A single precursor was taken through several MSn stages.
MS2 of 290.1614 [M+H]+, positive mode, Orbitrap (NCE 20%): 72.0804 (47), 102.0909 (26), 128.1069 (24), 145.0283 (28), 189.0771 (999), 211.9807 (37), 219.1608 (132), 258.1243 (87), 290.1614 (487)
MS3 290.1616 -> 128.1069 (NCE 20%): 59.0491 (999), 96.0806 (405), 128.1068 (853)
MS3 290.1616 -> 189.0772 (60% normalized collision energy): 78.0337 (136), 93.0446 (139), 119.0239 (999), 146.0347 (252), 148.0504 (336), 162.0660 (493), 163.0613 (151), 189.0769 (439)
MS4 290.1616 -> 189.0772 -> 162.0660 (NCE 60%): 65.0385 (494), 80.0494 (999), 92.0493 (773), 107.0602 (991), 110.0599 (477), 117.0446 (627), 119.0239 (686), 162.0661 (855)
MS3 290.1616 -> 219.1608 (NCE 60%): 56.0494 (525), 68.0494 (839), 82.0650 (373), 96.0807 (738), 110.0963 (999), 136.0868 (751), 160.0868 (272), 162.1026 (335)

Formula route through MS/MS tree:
C14H20N5O2+ -(C7H6N4O)-> C7H14NO+
C14H20N5O2+ -(C5H11NO)-> C9H9N4O+ -(CHN)-> C8H8N3O+
{"formula": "C14H19N5O2", "smiles": "COCCN1CCN(c2nccc3c(=O)[nH]cnc23)CC1"}
